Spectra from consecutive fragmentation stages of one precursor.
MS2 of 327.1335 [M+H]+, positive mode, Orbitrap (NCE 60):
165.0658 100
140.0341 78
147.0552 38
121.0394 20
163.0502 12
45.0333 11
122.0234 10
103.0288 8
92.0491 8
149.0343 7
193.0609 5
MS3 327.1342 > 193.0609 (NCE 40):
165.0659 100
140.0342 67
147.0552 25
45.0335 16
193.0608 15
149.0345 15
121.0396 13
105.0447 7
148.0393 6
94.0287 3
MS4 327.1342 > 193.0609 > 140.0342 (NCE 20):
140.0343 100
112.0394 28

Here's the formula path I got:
C18H19N2O4+ -(C9H10O)-> C9H9N2O3+ -(C3H3N)-> C6H6NO3+
Formula: C18H18N2O4
Smiles: COC(=O)c1cccc(C(=O)N2CCOc3ccccc3C2C)n1
